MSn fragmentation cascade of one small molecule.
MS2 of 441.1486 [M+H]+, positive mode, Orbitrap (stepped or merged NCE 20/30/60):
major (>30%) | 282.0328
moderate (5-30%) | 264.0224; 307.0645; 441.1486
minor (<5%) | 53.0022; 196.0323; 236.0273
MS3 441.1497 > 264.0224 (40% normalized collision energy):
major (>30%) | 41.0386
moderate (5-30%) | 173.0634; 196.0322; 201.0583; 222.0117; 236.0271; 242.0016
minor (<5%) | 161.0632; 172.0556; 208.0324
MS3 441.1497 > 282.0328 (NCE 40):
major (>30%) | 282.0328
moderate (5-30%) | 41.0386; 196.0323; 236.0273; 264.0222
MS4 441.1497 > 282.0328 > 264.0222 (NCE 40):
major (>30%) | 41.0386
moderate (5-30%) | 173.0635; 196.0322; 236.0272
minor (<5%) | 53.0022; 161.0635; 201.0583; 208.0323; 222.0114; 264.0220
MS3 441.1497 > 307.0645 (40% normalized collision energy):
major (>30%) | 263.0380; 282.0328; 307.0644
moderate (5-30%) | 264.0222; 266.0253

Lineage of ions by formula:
C23H23ClFN4O2+ -(C10H15N3)-> C13H8ClFNO2+
C23H23ClFN4O2+ -(C8H10N2)-> C15H13ClFN2O2+
Question: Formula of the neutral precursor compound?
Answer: C23H22ClFN4O2
Question: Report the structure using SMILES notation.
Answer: Cc1ccncc1N1CCN(C(=O)c2cn(C3CC3)c3cc(Cl)c(F)cc3c2=O)CC1
